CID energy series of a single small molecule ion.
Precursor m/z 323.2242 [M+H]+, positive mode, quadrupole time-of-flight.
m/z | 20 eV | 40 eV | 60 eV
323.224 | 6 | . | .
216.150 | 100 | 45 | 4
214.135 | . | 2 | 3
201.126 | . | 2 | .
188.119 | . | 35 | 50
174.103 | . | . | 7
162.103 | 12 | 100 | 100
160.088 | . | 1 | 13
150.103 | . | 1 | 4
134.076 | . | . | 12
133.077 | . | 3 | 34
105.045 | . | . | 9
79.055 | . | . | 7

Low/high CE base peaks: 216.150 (C13H18N3+) / 162.103 (C9H12N3+).
fragments: 216.150 C13H18N3+; 188.119 C11H14N3+; 162.103 C9H12N3+; 160.088 C9H10N3+; 133.077 C8H9N2+
formula: C20H26N4
smiles: CN(c1ccccc1)C1CCN(c2ncc3c(n2)CCCC3)CC1
